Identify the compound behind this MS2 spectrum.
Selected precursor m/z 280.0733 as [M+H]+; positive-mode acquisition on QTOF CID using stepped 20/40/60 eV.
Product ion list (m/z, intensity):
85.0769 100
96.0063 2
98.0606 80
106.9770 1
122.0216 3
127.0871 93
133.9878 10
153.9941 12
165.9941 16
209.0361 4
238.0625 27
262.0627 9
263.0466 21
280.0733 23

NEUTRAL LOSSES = H3N (ammonia) to 263.0466, H2O (water) to 262.0627
FORMULA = C10H12F3N3OS
SMILES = O=C1CCN(Cc2nc(C(F)(F)F)cs2)CCN1
